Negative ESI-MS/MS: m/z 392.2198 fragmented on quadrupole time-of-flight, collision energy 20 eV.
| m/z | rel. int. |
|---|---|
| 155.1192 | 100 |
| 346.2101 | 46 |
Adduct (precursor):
[M+HCOO]-
Neutral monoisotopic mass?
347.2209
Formula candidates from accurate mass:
C19H29N3O3 (+2.0 ppm), C17H34NO4P (-2.7 ppm), C13H30N7O2P (+5.0 ppm), C17H28F3N3O (+9.1 ppm), C24H29NO (-9.6 ppm); 20 CHNOPSFCl formulas within 10 ppm
Elemental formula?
C19H29N3O3
Can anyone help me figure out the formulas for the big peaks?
155.1192 C8H15N2O-
Canonical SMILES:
CCNC(=O)C1CCCN(C(=O)NCc2ccccc2OC(C)C)C1
